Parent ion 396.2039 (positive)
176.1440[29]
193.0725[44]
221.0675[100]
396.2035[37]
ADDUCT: [M+H]+
CANDIDATE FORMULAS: C21H25N5O3 (+2.2 ppm), C21H28ClF2N3 (+6.7 ppm), C18H35Cl2N3S (+9.5 ppm); 62 CHNOPSFCl formulas within 10 ppm
FORMULA: C21H25N5O3
PRECURSOR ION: C21H26N5O3+
GROUPS: amide, benzene ring, piperidine, imidazole, pyrimidine
SMILES: Cn1cnc2c1c(=O)n(CC(=O)N1CCCCC1Cc1ccccc1)c(=O)n2C
INSTRUMENT: Bruker timsTOF Pro 2
COLLISION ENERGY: 20 eV
CCS: 191.0
